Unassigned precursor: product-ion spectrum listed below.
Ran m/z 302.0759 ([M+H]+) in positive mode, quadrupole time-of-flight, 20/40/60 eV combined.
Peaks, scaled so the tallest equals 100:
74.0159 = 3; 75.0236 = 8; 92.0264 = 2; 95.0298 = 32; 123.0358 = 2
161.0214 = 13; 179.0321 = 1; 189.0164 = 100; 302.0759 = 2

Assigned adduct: [M+H]+. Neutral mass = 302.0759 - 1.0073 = 301.0686 Da.
Q: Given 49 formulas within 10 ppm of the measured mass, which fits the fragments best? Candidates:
C12H13F2N3O2S -3.4 ppm, 100%
C12H10F3N3O3 +4.0 ppm, 100%
C8H9F2N9S +5.5 ppm, 100%
C15H9F2N3O2 +7.8 ppm, 100%
C7H8F5N7O -8.1 ppm, 100%
Coverage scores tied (C12H10F3N3O3, C8H9F2N9S); formula set to C12H10F3N3O3 (+4.0 ppm, RDBE 8).
Candidate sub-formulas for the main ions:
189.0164 C8H4F3O2+, loss of C4H7N3O
161.0214 C7H4F3O+, loss of C5H7N3O2
The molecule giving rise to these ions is c1(CNC(=O)c2cccc(OC(F)(F)F)c2)nc(C)no1 (C12H10F3N3O3).
